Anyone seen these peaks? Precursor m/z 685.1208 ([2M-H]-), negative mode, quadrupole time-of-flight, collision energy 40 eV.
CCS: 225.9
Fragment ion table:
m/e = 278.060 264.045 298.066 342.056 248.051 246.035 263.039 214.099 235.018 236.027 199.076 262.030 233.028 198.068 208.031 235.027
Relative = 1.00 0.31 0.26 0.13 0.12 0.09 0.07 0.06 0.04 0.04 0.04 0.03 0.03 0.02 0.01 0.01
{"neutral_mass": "343.0638", "formula": "C13H14FN3O5S", "fragments": "278.060 C12H12N3O3S-; 264.045 C11H10N3O3S-", "smiles": "COc1cc(NS(=O)(=O)c2cc(C)cc(C(=O)O)c2F)nn1C"}
